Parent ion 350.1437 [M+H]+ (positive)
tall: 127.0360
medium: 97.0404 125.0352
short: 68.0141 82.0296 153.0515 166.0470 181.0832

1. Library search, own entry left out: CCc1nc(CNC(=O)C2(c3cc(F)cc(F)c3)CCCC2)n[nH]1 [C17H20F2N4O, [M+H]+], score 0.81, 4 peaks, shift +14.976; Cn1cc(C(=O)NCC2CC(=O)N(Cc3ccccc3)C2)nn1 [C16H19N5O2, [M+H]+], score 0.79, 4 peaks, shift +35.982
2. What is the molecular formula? C16H17F2N5O2
3. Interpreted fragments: 153.0515 C9H7F2+, 127.0360 C7H5F2+
4. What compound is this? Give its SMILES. NC(=O)Cn1cc(C(=O)NCC2(c3c(F)cccc3F)CCC2)nn1
5. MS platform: Bruker timsTOF Pro 2
6. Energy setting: 40 eV
7. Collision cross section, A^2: 179.5
